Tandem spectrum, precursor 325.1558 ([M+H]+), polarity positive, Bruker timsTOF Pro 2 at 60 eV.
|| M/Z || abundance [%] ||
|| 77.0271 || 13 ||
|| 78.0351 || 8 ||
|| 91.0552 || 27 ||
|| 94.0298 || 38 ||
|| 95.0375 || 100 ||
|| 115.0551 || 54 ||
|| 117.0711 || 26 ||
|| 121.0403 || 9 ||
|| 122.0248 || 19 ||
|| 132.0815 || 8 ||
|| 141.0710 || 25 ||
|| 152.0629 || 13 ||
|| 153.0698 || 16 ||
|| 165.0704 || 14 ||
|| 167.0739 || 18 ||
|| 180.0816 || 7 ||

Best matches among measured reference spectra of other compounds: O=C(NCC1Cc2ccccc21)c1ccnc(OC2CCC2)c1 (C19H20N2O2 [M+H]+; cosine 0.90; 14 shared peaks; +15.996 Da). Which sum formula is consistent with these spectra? C19H20N2O3. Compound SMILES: c1(OC2CCOC2)cc(C(=O)NCC2Cc3ccccc32)ccn1.
